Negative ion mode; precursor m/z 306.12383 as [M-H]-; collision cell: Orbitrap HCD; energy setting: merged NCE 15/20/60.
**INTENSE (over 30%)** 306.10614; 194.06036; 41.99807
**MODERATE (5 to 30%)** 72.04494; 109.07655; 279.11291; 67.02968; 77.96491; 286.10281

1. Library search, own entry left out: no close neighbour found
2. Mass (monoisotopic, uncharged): 307.1321
3. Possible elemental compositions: C11H14FN9O (+1.9 ppm), C10H18F5N3O2 (-2.6 ppm), C18H17N3O2 (-3.2 ppm), C10H19ClFN7O (-4.1 ppm), C11H22F4NO2P (-4.3 ppm); 16 CHNOPSFCl formulas within 5 ppm
4. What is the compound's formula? C18H17N3O2
5. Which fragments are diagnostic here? 41.99807 = cyanate
6. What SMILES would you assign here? CNC(=O)CCNC(=O)c1ccccc1-c1ccccc1C#N
